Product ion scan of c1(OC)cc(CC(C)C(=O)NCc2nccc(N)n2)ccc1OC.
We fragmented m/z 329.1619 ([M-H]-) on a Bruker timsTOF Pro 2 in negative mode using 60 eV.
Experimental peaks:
peakList = [(218.0855, 97), (149.0596, 999), (148.0517, 488), (134.0358, 134), (123.0677, 563), (121.0279, 145), (94.0409, 788), (93.0354, 129)]
Ion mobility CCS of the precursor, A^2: 174.9
